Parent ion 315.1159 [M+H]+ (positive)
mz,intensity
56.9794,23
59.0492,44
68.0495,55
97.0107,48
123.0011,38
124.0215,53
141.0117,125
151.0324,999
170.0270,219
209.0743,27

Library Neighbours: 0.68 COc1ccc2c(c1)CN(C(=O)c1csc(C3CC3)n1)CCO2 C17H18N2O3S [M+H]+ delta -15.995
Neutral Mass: 314.1089
Formula: C17H18N2O2S
Name: 4-(2-cyclopropyl-1,3-thiazole-4-carbonyl)-3-methyl-2,3,4,5-tetrahydro-1,4-benzoxazepine
Smiles: CC1COc2ccccc2CN1C(=O)c1csc(C2CC2)n1
Instrument: Orbitrap ID-X
Collision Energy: NCE 60%
